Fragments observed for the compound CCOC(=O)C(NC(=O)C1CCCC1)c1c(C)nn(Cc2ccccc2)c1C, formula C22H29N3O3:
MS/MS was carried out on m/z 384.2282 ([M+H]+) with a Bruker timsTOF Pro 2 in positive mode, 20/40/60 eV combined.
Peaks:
91.055	58	C7H7+
122.072	2
187.124	16	C12H15N2+
247.133	3
271.145	19	C16H19N2O2+
338.187	4	C20H24N3O2+
384.229	100	C22H30N3O3+
